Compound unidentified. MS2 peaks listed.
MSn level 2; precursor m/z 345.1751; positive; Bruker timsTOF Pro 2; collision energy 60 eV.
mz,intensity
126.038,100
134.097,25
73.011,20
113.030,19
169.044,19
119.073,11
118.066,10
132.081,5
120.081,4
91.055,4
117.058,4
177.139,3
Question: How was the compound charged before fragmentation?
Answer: [M+H]+
Question: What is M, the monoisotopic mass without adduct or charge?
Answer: 344.1671
Question: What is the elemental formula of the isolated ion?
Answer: C18H25N4OS+
Question: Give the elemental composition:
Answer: C18H24N4OS
Question: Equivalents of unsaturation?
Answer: 9
Question: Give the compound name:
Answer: N-[2-(5-methyl-1,3-thiazol-2-yl)ethyl]-4-(2-methylphenyl)piperazine-1-carboxamide
Question: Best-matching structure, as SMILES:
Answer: Cc1cnc(CCNC(=O)N2CCN(c3ccccc3C)CC2)s1
